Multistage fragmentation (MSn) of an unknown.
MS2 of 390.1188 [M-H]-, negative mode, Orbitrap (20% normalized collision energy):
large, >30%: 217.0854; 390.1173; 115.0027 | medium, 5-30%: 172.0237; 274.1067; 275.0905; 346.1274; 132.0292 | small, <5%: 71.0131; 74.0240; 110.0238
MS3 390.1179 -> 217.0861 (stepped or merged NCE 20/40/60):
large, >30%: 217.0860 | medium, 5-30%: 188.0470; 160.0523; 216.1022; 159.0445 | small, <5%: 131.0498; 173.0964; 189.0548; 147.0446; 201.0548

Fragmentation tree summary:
C19H20NO8- -(C6H7NO5)-> C13H13O3-
formula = C19H21NO8
smiles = CCCc1cc(=O)oc2c(C)c(OCC(=O)NC(CC(=O)O)C(=O)O)ccc12
name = EiM07-16913
